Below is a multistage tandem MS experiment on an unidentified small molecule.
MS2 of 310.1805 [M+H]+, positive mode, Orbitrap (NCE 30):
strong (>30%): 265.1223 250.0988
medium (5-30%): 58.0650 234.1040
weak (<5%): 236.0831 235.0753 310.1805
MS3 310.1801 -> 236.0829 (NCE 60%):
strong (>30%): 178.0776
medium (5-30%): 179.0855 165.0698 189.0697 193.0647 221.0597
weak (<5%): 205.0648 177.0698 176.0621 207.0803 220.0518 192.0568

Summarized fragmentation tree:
C20H24NO2+ -(C4H12N)-> C16H12O2+
formula: C20H23NO2
class: Alkaloids and derivatives > 6,6a-secoaporphines
np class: Alkaloids / Tyrosine alkaloids
smiles: c1(OC)cc(CCN(C)C)c2ccc3ccccc3c2c1OC
name: Atherosperminine
